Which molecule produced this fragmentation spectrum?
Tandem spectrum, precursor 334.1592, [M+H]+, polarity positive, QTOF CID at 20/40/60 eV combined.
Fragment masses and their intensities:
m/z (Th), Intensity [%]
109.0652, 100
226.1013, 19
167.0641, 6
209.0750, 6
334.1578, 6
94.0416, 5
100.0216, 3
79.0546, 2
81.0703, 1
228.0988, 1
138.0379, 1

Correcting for [M+H]+, the parent compound comes out at 334.1592 - 1.0073 = 333.1519 Da.
Against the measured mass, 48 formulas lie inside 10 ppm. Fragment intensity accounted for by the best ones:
C14H24FN3O3S -1.0 ppm, 100%
C17H23N3O2S +2.5 ppm, 100%
C15H28NO3PS -2.5 ppm, 100%
C14H21F2N3O4 +5.7 ppm, 100%
C17H23N3O2S and C14H21F2N3O4 tie on the fragments. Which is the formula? C17H23N3O2S (+2.5 ppm, RDBE 8).
Product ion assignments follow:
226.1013 C10H16N3OS+, loss of C7H8O
209.0750 C10H13N2OS+, loss of C7H11NO
167.0641 C8H11N2S+, loss of C9H13NO2
109.0652 C7H9O+, loss of C10H15N3OS
Annotated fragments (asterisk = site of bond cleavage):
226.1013 *N1CCC(NC(C)=O)(c2nc(C)cs2)C1
209.0750 *CCC(C*)(NC(C)=O)c1nc(C)cs1
167.0641 *N1CCC(*)(c2nc(C)cs2)C1
109.0652 *Cc1ccc(CC)o1
Our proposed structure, CCc1ccc(CN2CCC(NC(C)=O)(c3nc(C)cs3)C2)o1, matches the formula C17H23N3O2S.
